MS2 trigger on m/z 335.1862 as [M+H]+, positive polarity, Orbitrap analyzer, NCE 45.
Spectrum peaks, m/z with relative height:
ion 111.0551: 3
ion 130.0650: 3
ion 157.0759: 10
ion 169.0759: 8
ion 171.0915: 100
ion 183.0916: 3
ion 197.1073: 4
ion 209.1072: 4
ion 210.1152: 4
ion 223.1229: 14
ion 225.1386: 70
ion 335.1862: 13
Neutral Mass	334.1794
Formula	C20H22N4O
Smiles	Cc1cnc(OCC2CCCN(c3ccnc4ccccc34)C2)nc1
